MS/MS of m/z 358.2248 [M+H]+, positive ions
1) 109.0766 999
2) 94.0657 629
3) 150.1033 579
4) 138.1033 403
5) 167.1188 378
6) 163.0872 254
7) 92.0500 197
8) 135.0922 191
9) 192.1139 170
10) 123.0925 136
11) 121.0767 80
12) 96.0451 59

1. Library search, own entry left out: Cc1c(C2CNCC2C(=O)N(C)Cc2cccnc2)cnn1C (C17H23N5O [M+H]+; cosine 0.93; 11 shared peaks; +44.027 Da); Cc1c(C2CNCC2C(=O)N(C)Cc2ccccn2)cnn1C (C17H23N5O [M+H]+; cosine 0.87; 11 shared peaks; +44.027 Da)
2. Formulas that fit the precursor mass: C17H32N3O3P (-1.7 ppm), C19H27N5O2 (+2.9 ppm), C19H35NOS2 (+4.2 ppm); 29 CHNOPSFCl formulas within 10 ppm
3. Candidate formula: C19H27N5O2
4. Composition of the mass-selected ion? C19H28N5O2+
5. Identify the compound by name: (3R,4S)-4-(1,5-dimethyl-1H-pyrazol-4-yl)-N-(2-methoxyethyl)-N-[(pyridin-3-yl)methyl]pyrrolidine-3-carboxamide
6. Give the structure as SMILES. COCCN(Cc1cccnc1)C(=O)C1CNCC1c1cnn(C)c1C
7. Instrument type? Bruker timsTOF Pro 2
8. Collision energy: 40 eV
9. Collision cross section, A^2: 189.5
